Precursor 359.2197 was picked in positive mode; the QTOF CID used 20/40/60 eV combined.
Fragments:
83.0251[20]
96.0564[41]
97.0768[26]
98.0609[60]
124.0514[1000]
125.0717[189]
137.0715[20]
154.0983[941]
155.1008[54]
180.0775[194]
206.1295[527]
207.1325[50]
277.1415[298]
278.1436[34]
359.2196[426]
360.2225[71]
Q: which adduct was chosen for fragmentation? [M+H]+
Give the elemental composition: C18H26N6O2
Annotated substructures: urea; pyrrolidine; pyrazole
What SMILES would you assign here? Cc1noc(C2CCN(C(=O)Nc3nn(C4CCCCC4)cc3C)C2)n1
What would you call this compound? N-(1-cyclohexyl-4-methyl-1H-pyrazol-3-yl)-3-(3-methyl-1,2,4-oxadiazol-5-yl)pyrrolidine-1-carboxamide
